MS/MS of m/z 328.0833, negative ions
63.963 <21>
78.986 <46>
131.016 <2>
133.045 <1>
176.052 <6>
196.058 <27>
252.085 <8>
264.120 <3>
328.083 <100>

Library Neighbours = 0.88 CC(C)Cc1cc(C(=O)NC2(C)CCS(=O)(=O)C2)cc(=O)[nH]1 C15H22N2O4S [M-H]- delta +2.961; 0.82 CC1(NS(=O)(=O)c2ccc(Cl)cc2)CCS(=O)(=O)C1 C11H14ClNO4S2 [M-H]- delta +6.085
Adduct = [M-H]-
Formula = C15H17F2NO3S
Rdbe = 7
Groups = amide; sulfone; benzene ring; aryl fluoride
Smiles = CC1(NC(=O)C2CC2c2cccc(F)c2F)CCS(=O)(=O)C1
Instrument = Bruker timsTOF Pro 2
Collision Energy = stepped 20/40/60 eV
Ccs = 176.6
